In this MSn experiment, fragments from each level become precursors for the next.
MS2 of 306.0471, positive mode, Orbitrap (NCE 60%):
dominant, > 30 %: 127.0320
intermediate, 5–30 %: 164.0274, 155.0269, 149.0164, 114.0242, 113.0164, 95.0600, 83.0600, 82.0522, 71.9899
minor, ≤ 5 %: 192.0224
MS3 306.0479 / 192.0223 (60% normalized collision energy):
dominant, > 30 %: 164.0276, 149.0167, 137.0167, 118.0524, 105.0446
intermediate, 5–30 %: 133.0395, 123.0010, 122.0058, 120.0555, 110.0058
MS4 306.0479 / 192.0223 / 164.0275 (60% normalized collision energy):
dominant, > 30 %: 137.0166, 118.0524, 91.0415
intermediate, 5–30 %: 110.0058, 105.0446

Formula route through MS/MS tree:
C12H12N5OS2+, minus C4H6N2S gives C8H6N3OS+, minus CO gives C7H6N3S+
Identify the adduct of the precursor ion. [M+H]+. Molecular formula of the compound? C12H11N5OS2. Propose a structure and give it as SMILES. Cn1ccnc1SCC(=O)Nc1cccc2nsnc12.
